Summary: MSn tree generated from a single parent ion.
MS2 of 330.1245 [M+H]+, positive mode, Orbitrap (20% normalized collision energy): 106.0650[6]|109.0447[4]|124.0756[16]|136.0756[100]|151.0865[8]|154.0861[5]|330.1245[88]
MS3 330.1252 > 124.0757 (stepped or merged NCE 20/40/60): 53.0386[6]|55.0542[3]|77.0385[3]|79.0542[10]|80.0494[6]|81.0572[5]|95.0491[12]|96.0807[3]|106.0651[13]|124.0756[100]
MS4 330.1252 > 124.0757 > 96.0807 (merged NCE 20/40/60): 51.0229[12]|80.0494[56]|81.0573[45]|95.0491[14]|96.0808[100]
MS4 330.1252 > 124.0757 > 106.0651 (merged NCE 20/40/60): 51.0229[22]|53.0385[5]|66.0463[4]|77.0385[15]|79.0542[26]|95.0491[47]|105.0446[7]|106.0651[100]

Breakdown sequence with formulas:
C17H17FN3O3+ -(C10H7FN2O2)-> C7H10NO+ -(CO)-> C6H10N+
C17H17FN3O3+ -(C10H7FN2O2)-> C7H10NO+ -(H2O)-> C7H8N+
Give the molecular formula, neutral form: C17H16FN3O3. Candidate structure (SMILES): COc1ccc(C)nc1Cn1c(Cc2ccc(F)cc2)noc1=O.
